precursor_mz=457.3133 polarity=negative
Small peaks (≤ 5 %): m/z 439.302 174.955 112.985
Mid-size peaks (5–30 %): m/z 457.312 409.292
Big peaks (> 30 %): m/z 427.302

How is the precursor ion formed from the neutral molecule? [M-H]-. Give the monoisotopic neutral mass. 458.3217. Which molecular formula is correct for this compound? C21H42N6O5. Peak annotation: 427.302 C20H39N6O4-, 409.292 C20H37N6O3-. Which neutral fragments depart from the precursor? CH2O (formaldehyde) to 427.302. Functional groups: amide; alcohol; primary amine. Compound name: LSKL, Inhibitor of Thrombospondin (TSP-1). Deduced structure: CC(C)CC(N)C(=O)NC(CO)C(=O)NC(CCCCN)C(=O)NC(CC(C)C)C(N)=O. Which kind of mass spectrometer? Orbitrap ID-X. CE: 20% (normalized).
